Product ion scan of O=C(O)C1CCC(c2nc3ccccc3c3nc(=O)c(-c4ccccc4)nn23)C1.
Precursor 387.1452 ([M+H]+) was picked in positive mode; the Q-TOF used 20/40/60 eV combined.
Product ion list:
│ mass │ rel_int │ Ion │
│ 67.0547 │ 5 │ C5H7+ │
│ 77.0388 │ 8 │ C6H5+ │
│ 102.0346 │ 3 │  │
│ 104.0503 │ 10 │  │
│ 129.0457 │ 18 │  │
│ 195.0920 │ 9 │  │
│ 210.0663 │ 4 │  │
│ 210.1030 │ 4 │  │
│ 223.0786 │ 3 │  │
│ 238.0977 │ 17 │  │
│ 241.0978 │ 3 │  │
│ 247.0981 │ 4 │ C15H11N4+ │
│ 266.0943 │ 5 │  │
│ 284.1032 │ 11 │  │
│ 313.1455 │ 5 │ C20H17N4+ │
│ 387.1458 │ 100 │ C22H19N4O3+ │
Ion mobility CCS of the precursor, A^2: 190.4
